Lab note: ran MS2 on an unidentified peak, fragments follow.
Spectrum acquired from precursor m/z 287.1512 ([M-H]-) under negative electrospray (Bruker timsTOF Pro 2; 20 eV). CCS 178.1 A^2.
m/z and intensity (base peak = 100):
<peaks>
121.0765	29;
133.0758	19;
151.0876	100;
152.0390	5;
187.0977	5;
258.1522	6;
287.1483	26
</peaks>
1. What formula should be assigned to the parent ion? C15H19N4O2-
2. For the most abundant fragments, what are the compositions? 187.0977 C10H11N4-, 151.0876 C8H11N2O-, 133.0758 C8H9N2-, 121.0765 C7H9N2-
3. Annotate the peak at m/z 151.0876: C8H11N2O-
4. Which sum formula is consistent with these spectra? C15H20N4O2
5. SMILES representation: Cn1cccc1CNC(=O)C1CCCOC1c1ccn[nH]1
6. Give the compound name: (2R,3R)-N-[(1-methyl-1H-pyrrol-2-yl)methyl]-2-(1H-pyrazol-5-yl)oxane-3-carboxamide
